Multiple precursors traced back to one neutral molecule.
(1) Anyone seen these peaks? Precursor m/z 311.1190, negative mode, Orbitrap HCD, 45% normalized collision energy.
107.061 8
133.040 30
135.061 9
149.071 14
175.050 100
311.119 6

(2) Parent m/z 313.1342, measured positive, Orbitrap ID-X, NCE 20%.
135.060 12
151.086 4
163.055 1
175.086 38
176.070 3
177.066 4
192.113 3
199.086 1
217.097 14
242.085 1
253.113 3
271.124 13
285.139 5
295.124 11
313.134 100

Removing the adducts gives 312.1263 from 311.1190 as [M-H]-, 312.1269 from 313.1342 as [M+H]+.
{"formula": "C18H17FN2O2", "fragments": "from the [M+H]+ precursor, 295.124 C18H16FN2O+; 271.124 C16H16FN2O+; 217.097 C12H13N2O2+; 175.086 C10H11N2O+; 135.060 C9H8F+", "smiles": "CC(=O)Nc1cccc(NC(=O)C2(c3ccc(F)cc3)CC2)c1"}
